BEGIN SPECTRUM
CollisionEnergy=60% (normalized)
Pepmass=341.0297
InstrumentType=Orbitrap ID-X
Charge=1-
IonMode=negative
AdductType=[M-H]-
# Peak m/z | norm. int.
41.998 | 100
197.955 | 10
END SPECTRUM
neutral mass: 342.0368
formula: C17H15BrN2O
fragments: 41.998 CNO-
name: 4-bromo-N-[(2-methyl-1H-indol-5-yl)methyl]benzamide
smiles: Cc1cc2cc(CNC(=O)c3ccc(Br)cc3)ccc2[nH]1
